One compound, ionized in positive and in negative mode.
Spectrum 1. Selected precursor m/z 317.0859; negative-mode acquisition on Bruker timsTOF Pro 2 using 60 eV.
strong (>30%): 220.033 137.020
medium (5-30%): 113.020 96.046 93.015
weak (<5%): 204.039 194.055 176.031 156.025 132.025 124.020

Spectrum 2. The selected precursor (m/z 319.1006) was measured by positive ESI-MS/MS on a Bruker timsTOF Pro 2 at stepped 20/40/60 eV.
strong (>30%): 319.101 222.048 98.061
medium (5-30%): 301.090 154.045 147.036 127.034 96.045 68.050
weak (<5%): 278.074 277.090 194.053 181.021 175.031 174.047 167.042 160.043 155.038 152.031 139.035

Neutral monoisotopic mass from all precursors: 318.0932 from 317.0859 as [M-H]-, 318.0933 from 319.1006 as [M+H]+.
Q: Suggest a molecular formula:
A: C15H12F2N4O2
Q: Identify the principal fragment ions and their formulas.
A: from the [M+H]+ precursor, 301.090 C15H11F2N4O+; 222.048 C10H6F2N3O+; 194.053 C9H6F2N3+; 98.061 C5H8NO+; 68.050 C4H6N+
Q: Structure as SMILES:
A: Cc1nc(C)c(C(=O)Nc2cc(-c3c(F)cccc3F)[nH]n2)o1
Q: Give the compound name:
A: N-[5-(2,6-difluorophenyl)-1H-pyrazol-3-yl]-2,4-dimethyl-1,3-oxazole-5-carboxamide
